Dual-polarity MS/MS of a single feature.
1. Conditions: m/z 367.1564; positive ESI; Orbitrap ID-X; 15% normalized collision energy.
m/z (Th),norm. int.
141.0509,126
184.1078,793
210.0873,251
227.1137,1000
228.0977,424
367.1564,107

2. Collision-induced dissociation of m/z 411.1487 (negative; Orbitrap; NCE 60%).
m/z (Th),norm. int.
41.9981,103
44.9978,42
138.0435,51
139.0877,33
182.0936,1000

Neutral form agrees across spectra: 366.1491 from 367.1564 as [M+H]+, 366.1505 from 411.1487 as [M+HCOO]-.
Question: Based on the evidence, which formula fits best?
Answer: C17H20F2N4O3
Question: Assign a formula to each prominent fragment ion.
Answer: from the [M+HCOO]- precursor, 182.0936 C8H12N3O2-, 139.0877 C7H11N2O-, 138.0435 C6H6N2O2-, 41.9981 CNO-
Question: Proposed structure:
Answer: CC(NC(=O)N1CCC2(CC1)NC(=O)N(C)C2=O)c1cccc(F)c1F
